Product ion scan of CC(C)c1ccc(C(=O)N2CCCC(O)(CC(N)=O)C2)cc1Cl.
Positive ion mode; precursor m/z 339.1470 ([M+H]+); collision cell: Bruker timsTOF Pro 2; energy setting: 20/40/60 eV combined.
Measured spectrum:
Peak mz RA
1 115.0548 8
2 117.0705 7
3 125.0160 20
4 141.1028 8
5 181.0426 100
6 304.1109 20
7 321.1375 24
8 339.1483 20
CCS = 182.9
